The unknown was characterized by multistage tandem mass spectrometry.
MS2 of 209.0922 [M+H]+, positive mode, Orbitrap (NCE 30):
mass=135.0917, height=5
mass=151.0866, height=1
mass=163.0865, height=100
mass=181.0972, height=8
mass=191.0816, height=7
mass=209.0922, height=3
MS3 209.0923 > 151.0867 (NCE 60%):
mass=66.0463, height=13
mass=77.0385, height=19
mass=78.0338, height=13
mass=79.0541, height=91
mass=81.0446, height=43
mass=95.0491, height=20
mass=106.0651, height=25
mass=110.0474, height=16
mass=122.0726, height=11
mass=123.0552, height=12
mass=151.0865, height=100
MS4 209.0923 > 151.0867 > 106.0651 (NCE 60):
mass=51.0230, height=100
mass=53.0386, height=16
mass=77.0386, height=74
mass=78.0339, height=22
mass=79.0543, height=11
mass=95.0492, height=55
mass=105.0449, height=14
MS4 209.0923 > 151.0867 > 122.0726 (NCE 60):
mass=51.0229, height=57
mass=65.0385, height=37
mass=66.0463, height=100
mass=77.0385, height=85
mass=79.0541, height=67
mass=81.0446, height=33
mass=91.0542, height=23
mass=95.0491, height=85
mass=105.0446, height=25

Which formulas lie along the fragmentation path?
C10H13N2O3+ -(C2H2O2)-> C8H11N2O+ -(CH3NO)-> C7H8N+
C10H13N2O3+ -(C2H2O2)-> C8H11N2O+ -(HN2)-> C8H10O+
Anyone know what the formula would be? C10H12N2O3. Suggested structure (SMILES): O=C(O)Cn1ncc2c(c1=O)CCCC2.
